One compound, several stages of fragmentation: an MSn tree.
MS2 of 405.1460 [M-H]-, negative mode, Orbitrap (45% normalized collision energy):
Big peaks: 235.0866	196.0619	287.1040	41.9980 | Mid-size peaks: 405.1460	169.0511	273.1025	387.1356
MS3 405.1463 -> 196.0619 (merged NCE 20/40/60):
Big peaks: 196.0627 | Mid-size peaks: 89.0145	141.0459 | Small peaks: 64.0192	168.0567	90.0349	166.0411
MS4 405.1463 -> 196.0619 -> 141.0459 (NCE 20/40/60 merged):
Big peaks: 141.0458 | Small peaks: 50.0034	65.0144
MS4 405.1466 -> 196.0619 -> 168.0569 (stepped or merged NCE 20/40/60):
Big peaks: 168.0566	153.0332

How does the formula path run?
C24H17N6O- -(C14H11NO)-> C10H6N5- -(CHN3)-> C9H5N2-
C24H17N6O- -(C14H11NO)-> C10H6N5- -(N2)-> C10H6N3-
1. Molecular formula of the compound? C24H18N6O
2. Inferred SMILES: Cc1ccccc1C(=O)Nc1ccc(-c2ccc3nnc(-c4ccccn4)n3n2)cc1
